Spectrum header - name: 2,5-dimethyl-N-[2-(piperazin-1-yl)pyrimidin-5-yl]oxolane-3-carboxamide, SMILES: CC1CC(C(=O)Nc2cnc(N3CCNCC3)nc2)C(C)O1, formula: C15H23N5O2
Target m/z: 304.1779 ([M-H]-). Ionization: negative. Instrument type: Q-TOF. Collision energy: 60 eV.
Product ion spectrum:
strong (>30%): 134.058 108.045 178.110 121.052
medium (5-30%): 108.055 107.050 133.050
weak (<5%): 135.057 97.030 107.061
